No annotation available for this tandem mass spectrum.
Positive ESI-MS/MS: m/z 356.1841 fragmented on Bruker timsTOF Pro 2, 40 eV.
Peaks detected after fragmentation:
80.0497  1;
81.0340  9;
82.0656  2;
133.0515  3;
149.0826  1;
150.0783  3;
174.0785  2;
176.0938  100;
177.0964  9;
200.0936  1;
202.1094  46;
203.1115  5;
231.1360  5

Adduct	[M+H]+
Formula	C17H21N7O2
Rdbe	11
Smiles	Cn1ncc2c(N3CCN(CC(=O)NCc4ccco4)CC3)ncnc21
Name	N-[(furan-2-yl)methyl]-2-(4-{1-methyl-1H-pyrazolo[3,4-d]pyrimidin-4-yl}piperazin-1-yl)acetamide
